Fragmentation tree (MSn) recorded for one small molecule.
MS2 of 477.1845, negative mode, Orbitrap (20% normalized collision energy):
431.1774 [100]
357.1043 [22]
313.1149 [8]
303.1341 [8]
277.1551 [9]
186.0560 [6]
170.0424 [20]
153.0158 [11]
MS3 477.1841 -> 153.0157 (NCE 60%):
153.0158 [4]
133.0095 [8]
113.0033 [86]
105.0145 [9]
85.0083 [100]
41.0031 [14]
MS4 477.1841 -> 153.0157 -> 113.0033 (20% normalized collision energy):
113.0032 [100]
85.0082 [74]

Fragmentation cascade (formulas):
C24H27F2N2O6- -(C16H24N2O5)-> C8H3F2O- -(F2H2)-> C8HO-
1. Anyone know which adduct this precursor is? [M+HCOO]-
2. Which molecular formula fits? C23H26F2N2O4
3. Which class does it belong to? Carboxylic acids and derivatives / Amino acids, peptides, and analogues
4. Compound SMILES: CC(NC(=O)Cc1cc(F)cc(F)c1)C(=O)NC(C(=O)OC(C)(C)C)c1ccccc1
5. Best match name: dapt
